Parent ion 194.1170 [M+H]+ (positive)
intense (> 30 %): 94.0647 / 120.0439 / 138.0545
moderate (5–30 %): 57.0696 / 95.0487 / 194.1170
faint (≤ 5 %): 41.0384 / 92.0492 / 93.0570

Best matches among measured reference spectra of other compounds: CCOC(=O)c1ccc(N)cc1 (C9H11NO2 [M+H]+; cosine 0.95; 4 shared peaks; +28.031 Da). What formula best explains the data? C11H15NO2. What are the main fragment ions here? 138.0545 C7H8NO2+, 120.0439 C7H6NO+, 95.0487 C6H7O+, 94.0647 C6H8N+, 57.0696 C4H9+. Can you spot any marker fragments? 57.0696 = butyl cation. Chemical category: Benzenoids > Benzene and substituted derivatives > Benzoic acids and derivatives. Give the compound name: Butyl 4-aminobenzoate. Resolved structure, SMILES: Nc1ccc(C(=O)OCCCC)cc1. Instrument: Orbitrap ID-X. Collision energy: 30% (normalized).
